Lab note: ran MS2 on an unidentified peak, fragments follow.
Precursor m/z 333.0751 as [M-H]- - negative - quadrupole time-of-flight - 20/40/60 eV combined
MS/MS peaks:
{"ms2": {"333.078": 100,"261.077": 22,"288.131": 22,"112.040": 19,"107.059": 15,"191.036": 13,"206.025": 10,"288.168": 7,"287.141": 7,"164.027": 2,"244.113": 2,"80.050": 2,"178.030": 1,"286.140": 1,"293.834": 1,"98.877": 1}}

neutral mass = 334.0833
precursor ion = C15H14ClN4O3-
fragments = 261.077 C15H9N4O-, 112.040 C5H6NO2-
formula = C15H15ClN4O3
rdbe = 10
groups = carboxylic acid; amide; benzene ring; pyrrolidine; aryl chloride
smiles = Cc1c(C(=O)N2CCC(C(=O)O)C2)nnn1-c1ccccc1Cl
